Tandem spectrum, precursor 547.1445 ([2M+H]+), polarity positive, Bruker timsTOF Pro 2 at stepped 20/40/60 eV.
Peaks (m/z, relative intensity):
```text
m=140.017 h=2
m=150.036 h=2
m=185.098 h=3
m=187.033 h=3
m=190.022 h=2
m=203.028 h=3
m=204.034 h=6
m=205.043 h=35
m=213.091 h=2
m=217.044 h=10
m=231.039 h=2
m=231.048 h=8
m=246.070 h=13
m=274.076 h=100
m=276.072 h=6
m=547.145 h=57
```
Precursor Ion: C24H23N10O2S2+
Formula: C12H11N5OS
Groups: thiophene, pyrimidine
Smiles: Cc1csc2[nH]c(C=Cc3cnnn3C)nc(=O)c12
